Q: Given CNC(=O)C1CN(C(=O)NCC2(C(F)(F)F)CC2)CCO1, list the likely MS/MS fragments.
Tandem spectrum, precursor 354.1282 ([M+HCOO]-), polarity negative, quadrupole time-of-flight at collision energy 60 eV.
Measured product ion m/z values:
strong (> 30 %) | 86.024; 88.041; 109.041; 125.071; 143.082
medium (5–30 %) | 68.050; 84.047; 86.063; 95.032; 100.040; 123.057
Collision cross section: 173.5
